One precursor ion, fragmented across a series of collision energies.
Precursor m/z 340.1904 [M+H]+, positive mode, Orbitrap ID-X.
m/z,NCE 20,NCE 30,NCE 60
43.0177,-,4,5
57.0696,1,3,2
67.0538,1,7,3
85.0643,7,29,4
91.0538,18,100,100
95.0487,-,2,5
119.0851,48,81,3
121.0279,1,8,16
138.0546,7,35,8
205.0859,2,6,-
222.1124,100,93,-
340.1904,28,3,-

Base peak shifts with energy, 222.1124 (C12H16NO3+) first, then 91.0538 (C7H7+) at the top of the ramp.
Fragments	222.1124 C12H16NO3+; 138.0546 C7H8NO2+; 121.0279 C7H5O2+; 119.0851 C9H11+; 91.0538 C7H7+; 85.0643 C5H9O+
Formula	C21H25NO3
Smiles	CCC(NC(=O)c1ccc(OCC2CCCO2)cc1)c1ccccc1
